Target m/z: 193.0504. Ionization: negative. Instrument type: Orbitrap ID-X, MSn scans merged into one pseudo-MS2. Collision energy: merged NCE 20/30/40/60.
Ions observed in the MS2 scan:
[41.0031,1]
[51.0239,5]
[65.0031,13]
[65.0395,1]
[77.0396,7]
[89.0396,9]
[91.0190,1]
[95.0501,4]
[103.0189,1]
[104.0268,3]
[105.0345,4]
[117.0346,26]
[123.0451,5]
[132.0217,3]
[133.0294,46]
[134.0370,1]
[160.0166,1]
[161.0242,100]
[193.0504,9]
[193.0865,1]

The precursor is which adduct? [M-H]-
Write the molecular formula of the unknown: C10H10O4
Biosynthetic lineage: Shikimates and Phenylpropanoids > Phenylpropanoids (C6-C3) > Cinnamic acids and derivatives
Structure, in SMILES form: COC(=O)C=Cc1cc(O)ccc1O
What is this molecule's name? Methyl 2,5-dihydroxycinnamate
Natural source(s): Murraya paniculata, Azadirachta indica
